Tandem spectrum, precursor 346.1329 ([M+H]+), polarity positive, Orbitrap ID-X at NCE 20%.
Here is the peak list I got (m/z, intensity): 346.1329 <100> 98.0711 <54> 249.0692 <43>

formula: C16H19N5O2S
smiles: CCn1cnnc1C1CCCCN1S(=O)(=O)c1cccc(C#N)c1
name: 3-{[2-(4-ethyl-4H-1,2,4-triazol-3-yl)piperidino]sulfonyl}benzonitrile
